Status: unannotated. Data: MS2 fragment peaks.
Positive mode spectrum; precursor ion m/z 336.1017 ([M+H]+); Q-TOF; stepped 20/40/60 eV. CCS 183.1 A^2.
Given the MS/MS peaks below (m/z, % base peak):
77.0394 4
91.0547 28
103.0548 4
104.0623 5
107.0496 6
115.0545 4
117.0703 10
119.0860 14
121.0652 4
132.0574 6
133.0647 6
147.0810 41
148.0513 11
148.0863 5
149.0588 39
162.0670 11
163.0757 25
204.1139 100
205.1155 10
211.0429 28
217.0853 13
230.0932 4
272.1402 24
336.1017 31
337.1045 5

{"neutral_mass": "335.0940", "precursor_ion": "C15H18N3O4S+", "fragments": "211.0429 C10H11O3S+; 147.0810 C10H11O+; 133.0647 C9H9O+; 119.0860 C9H11+; 117.0703 C9H9+; 107.0496 C7H7O+; 104.0623 C8H8+; 91.0547 C7H7+", "diagnostic_ions": "91.0547 = benzyl/tropylium; 77.0394 = phenyl", "formula": "C15H17N3O4S", "rdbe": "9", "groups": "sulfonamide; benzene ring", "smiles": "CC1(C)Cc2cc(S(=O)(=O)Nc3noc(C4CC4)n3)ccc2O1"}
